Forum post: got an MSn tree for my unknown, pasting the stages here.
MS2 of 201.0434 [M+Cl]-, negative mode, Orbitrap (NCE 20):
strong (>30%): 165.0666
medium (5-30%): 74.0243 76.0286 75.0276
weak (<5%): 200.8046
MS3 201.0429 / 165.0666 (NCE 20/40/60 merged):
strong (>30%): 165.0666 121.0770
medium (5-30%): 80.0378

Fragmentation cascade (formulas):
C8H10ClN2O2-, minus ClH gives C8H9N2O2-
{"formula": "C8H10N2O2", "smiles": "C(=O)(O)C1CCn2cncc2C1"}
